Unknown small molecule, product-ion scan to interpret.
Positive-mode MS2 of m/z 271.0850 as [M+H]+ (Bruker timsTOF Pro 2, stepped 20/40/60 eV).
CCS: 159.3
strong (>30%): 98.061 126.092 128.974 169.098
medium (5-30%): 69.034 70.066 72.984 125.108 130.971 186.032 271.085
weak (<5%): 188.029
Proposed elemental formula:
C12H15ClN2O3
Elucidated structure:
O=C(NCCCN1CCCC1=O)c1ccc(Cl)o1
